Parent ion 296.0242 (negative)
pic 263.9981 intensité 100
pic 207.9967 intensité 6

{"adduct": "[M-H]-", "formula": "C12H9ClFN3O3", "smiles": "c1cc(C(=O)Nc2cn[nH]c2C(=O)OC)cc(Cl)c1F", "instrument": "Orbitrap ID-X", "collision_energy": "30% (normalized)"}
